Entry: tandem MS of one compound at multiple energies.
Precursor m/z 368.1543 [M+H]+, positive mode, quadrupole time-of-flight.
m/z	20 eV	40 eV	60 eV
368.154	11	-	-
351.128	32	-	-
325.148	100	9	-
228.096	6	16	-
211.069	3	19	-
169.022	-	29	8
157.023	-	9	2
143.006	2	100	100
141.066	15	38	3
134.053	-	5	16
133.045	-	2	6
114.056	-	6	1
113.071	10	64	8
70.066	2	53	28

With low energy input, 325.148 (C17H23ClFN2O+) is the prominent product ion; with high energy input, 143.006 (C7H5ClF+) is.
1. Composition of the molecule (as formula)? C18H23ClFN3O2
2. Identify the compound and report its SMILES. NC(=O)N1CCCC1C(=O)NCC1(c2cccc(Cl)c2F)CCCC1
